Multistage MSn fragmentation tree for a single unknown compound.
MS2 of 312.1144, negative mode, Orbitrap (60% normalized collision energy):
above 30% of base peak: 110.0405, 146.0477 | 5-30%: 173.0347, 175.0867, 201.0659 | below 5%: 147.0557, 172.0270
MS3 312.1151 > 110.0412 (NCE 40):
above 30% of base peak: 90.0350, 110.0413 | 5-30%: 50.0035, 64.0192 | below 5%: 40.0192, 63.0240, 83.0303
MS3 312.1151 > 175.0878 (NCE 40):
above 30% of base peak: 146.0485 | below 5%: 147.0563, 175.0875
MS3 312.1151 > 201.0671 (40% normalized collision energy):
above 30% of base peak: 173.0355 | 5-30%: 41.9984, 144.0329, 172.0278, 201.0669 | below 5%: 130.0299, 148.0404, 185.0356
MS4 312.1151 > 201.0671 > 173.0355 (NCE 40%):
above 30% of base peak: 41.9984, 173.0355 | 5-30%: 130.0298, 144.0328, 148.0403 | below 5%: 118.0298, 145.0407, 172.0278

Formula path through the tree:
C17H15FN3O2- -(C11H10N2O2)-> C6H5FN-
C17H15FN3O2- -(C7H4FNO)-> C10H11N2O-
C17H15FN3O2- -(C6H6FN)-> C11H9N2O2- -(C2H4)-> C9H5N2O2-
{"adduct": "[M-H]-", "formula": "C17H16FN3O2", "smiles": "CCN1C(=O)Cc2cc(NC(=O)Nc3ccc(F)cc3)ccc21"}
